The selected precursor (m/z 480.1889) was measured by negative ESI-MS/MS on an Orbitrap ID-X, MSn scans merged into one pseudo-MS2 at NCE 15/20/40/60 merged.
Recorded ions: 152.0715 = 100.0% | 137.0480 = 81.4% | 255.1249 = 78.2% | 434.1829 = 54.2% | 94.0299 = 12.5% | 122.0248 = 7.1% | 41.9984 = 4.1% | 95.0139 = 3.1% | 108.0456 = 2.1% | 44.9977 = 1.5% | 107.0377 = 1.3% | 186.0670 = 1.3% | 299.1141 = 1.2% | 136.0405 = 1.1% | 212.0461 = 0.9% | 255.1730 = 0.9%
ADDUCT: [M+HCOO]-
NEUTRAL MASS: 435.1907
CANDIDATE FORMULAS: C23H25N5O4 (+0.1 ppm), C20H29ClF3N3O2 (+1.5 ppm), C22H29NO8 (+3.2 ppm), C20H32ClF2N3OS (-3.6 ppm); 69 CHNOPSFCl formulas within 5 ppm
FORMULA: C23H25N5O4
NAME: 3-(3,5-DIMETHOXYPHENYL)-1-{3-[6-(MORPHOLIN-4-YL)PYRIDAZIN-3-YL]PHENYL}UREA
SMILES: COc1cc(NC(=O)Nc2cccc(-c3ccc(N4CCOCC4)nn3)c2)cc(OC)c1
